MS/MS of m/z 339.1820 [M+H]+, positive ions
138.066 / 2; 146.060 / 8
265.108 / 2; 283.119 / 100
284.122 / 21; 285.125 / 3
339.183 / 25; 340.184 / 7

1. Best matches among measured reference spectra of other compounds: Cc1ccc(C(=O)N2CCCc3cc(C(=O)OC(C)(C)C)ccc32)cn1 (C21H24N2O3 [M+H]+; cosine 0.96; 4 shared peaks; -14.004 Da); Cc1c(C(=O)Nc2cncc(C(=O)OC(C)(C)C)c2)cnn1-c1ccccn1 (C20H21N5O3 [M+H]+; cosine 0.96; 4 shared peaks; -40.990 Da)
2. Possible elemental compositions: C12H22N10S (-0.7 ppm), C19H22N4O2 (+1.3 ppm), C15H30O6S (-4.7 ppm), C14H20F2N8 (-9.4 ppm), C11H23FN6O5 (+9.8 ppm); 39 CHNOPSFCl formulas within 10 ppm
3. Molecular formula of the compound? C19H22N4O2
4. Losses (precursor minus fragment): C4H8 (butene) to 283.119
5. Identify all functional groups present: amide, benzene ring, pyridine, pyrazole
6. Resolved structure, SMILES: c1cc(OCC(=O)Nc2cc(C)nn2C(C)(C)C)cc2cccnc12
7. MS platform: Bruker timsTOF Pro 2
8. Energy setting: 20 eV
9. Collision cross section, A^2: 192.2
